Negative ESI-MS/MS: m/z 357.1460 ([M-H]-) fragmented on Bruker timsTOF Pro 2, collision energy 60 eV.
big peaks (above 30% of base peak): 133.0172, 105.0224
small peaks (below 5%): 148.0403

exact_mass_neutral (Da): 358.1529. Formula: C19H22N2O5. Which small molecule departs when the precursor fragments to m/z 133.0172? C12H18NO3. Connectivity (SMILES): COc1cc(C#N)ccc1OCC(=O)N1C(C(=O)O)CC2CCCCC21.
